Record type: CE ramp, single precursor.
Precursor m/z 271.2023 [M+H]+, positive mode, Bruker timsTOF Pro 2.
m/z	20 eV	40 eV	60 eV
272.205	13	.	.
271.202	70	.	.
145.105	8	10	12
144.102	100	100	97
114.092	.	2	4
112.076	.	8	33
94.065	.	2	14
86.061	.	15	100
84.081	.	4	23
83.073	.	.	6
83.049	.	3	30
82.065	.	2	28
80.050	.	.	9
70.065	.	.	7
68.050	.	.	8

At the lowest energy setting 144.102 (C7H14NO2+) is the base peak; at the highest, 86.061 (C4H8NO+) is.
Q: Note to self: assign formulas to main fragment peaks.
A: 144.102 C7H14NO2+, 112.076 C6H10NO+, 94.065 C6H8N+, 86.061 C4H8NO+, 84.081 C5H10N+, 83.049 C5H7O+, 82.065 C5H8N+
Q: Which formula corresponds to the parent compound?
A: C14H26N2O3
Q: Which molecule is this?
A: 2-[(2S,4R)-2-(hydroxymethyl)-4-methoxypyrrolidin-1-yl]-1-(2-methylpiperidin-1-yl)ethan-1-one
Q: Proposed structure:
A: C1CCN(C(=O)CN2CC(OC)CC2CO)C(C)C1
